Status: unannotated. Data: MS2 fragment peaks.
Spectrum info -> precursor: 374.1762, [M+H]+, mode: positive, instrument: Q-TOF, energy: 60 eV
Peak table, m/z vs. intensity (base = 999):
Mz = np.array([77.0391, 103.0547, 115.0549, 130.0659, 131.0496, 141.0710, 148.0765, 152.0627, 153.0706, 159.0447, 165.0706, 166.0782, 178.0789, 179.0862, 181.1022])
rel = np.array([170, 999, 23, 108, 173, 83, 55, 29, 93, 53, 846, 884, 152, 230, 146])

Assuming [M+H]+, what neutral mass results? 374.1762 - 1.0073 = 373.1689 Da.
Formula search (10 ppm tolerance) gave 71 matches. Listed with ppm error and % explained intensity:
C21H24FNO4 0.0 ppm, 100%
C17H23N7OS +1.2 ppm, 99%
C24H23NO3 +3.0 ppm, 100%
C19H24ClN5O +5.3 ppm, 100%
C18H24N5O2P +5.8 ppm, 100%
Tied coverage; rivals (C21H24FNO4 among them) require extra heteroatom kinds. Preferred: C24H23NO3, +3.0 ppm, RDBE 14.
Reading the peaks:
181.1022 C14H13+, loss of C10H11NO3
179.0862 C14H11+, loss of C10H13NO3
178.0789 C14H10+, loss of C10H14NO3
131.0496 C9H7O+, loss of C15H17NO2
130.0659 C9H8N+, loss of C15H16O3
103.0547 C8H7+, loss of C16H17NO3
77.0391 C6H5+, loss of C18H19NO3; phenyl
Cleaved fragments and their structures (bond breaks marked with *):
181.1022 *C(Cc1ccccc1)c1ccccc1
179.0862 *C(Cc1ccccc1)c1ccccc1
We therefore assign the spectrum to O=C(CCc1ccccc1C(=O)O)NC(Cc1ccccc1)c1ccccc1, a compound of formula C24H23NO3.
